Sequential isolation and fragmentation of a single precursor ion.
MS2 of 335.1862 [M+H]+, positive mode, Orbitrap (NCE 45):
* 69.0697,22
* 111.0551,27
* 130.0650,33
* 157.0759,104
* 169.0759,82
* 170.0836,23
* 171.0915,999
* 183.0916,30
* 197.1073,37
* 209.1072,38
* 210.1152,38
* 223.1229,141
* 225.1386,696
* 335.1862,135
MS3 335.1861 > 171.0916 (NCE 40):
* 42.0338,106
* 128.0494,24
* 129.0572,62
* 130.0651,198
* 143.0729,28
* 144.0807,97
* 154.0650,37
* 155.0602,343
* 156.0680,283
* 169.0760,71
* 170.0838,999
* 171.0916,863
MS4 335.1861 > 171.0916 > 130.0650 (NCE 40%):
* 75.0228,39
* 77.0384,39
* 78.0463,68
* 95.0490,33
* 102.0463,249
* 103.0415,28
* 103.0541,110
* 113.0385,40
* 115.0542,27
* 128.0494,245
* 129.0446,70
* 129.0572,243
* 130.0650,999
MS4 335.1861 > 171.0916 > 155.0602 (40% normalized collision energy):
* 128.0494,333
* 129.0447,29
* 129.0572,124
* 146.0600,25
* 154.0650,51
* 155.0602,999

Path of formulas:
C20H23N4O+ -(C9H12N2O)-> C11H11N2+ -(C2H3N)-> C9H8N+
C20H23N4O+ -(C9H12N2O)-> C11H11N2+ -(CH4)-> C10H7N2+
FORMULA	C20H22N4O
SMILES	Cc1cnc(OCC2CCCN(c3ccnc4ccccc34)C2)nc1
